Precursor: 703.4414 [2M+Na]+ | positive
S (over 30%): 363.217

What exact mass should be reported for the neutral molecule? 340.2263. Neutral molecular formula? C20H28N4O. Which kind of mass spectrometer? Bruker timsTOF Pro 2. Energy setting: 60 eV. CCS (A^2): 251.0.
